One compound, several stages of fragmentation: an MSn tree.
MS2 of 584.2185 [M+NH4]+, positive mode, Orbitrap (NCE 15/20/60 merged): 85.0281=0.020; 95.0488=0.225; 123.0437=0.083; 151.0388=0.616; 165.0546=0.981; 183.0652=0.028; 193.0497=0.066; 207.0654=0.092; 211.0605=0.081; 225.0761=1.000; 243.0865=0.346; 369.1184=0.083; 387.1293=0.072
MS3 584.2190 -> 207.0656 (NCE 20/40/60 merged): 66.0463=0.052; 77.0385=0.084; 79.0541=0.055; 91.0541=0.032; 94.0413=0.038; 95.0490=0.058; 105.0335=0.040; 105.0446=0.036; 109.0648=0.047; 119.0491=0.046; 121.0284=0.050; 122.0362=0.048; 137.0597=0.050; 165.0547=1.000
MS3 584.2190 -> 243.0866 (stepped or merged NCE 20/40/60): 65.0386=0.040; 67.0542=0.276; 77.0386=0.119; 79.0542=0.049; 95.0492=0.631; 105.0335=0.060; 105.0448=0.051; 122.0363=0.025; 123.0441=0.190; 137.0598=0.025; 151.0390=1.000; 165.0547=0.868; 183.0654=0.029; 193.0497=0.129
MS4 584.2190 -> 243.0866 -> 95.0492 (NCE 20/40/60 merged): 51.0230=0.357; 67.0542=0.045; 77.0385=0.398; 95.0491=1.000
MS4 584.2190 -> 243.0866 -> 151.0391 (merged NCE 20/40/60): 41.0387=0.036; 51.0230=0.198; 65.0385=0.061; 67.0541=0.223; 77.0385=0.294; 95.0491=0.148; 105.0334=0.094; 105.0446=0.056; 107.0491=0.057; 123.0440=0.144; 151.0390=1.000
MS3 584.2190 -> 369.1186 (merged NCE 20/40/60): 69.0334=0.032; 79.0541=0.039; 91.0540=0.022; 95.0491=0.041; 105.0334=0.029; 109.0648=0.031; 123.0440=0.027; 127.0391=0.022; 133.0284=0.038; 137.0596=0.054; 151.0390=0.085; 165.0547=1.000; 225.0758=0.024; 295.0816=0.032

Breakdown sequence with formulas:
C23H38NO16+ -(C12H27NO12)-> C11H11O4+
C23H38NO16+ -(C12H23NO10)-> C11H15O6+ -(C5H8O5)-> C6H7O+
C23H38NO16+ -(C12H23NO10)-> C11H15O6+ -(C3H8O3)-> C8H7O3+
C23H38NO16+ -(C6H17NO7)-> C17H21O9+
FORMULA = C23H34O16
CLASS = Terpene glycosides
NAME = Methyl glucooleoside
SMILES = CC=C1C(OC2OC(CO)C(O)C(O)C2O)OC=C(C(=O)OC)C1CC(=O)OC1OC(CO)C(O)C(O)C1O
MAIN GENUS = Syringa
